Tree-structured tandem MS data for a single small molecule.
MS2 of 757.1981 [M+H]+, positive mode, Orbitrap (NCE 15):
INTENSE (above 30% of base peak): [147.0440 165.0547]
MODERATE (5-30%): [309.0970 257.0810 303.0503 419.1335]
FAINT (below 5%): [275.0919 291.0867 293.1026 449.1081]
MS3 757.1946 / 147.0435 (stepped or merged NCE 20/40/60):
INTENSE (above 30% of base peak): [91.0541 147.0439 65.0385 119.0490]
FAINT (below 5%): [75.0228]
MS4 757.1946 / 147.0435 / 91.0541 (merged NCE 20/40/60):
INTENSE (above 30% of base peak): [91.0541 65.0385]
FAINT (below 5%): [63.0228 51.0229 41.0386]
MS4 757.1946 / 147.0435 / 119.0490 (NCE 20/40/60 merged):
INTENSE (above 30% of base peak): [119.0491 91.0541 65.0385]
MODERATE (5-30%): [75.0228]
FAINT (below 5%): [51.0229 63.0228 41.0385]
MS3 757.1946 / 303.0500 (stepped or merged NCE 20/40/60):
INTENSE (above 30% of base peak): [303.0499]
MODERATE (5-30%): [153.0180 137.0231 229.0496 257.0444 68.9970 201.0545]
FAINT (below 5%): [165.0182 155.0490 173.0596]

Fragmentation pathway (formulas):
C36H37O18+, minus C27H30O16 gives C9H7O2+, minus C2O2 gives C7H7+
C36H37O18+, minus C27H30O16 gives C9H7O2+, minus CO gives C8H7O+
C36H37O18+, minus C21H26O11 gives C15H11O7+
Question: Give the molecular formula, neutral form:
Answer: C36H36O18
Question: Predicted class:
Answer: Flavonoids
Question: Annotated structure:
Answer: CC1OC(Oc2c(-c3ccc(O)c(O)c3)oc3cc(O)cc(O)c3c2=O)C(OC2OC(COC(=O)C=Cc3ccc(O)cc3)C(O)C(O)C2O)C(O)C1O
Question: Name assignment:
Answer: Quercetin 3-O-[2''-O-(6'''-O-p-coumaroyl)-b-D-glucopyranosyl]-a-L-rhamnopyranoside
Question: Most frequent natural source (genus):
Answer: Ginkgo
